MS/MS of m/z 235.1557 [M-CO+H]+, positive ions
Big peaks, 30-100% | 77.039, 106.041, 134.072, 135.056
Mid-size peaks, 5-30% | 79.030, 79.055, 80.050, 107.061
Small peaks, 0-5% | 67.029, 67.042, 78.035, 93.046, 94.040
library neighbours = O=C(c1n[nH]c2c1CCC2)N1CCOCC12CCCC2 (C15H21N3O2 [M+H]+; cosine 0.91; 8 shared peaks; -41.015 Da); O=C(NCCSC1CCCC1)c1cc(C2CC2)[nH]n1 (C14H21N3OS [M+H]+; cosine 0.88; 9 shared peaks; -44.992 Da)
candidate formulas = C13H18N4O2 (+1.4 ppm), C11H23N2O3P (-4.9 ppm), C12H22O6 (+6.5 ppm); 8 CHNOPSFCl formulas within 10 ppm
formula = C13H18N4O2
precursor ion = C12H19N4O+
fragments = 135.056 C7H7N2O+, 134.072 C7H8N3+, 106.041 C5H4N3+
smiles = c12c(C(=O)N3CCNC(=O)C3(C)C)n[nH]c1CCC2
instrument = Bruker timsTOF Pro 2
collision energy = 60 eV
ccs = 156.2
